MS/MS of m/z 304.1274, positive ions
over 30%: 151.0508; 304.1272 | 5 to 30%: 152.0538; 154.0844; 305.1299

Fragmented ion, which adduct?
[M+H]+
Theoretical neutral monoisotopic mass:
303.1195
Which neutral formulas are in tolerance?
C8H22FN5O2S2 (+0.8 ppm), C8H22N3O7P (+1.9 ppm), C13H16F3N3O2 (+2.2 ppm), C15H17N3O4 (-5.9 ppm); 32 CHNOPSFCl formulas within 10 ppm
Formula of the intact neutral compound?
C13H16F3N3O2
Formula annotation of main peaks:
154.0844 C6H11F3N+, 151.0508 C7H7N2O2+
Which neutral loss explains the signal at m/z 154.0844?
C7H6N2O2
SMILES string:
COc1ccc(NC(=O)N2CCCC(C(F)(F)F)C2)cn1
MS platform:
Bruker timsTOF Pro 2
Which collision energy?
20 eV
Collision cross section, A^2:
165.4
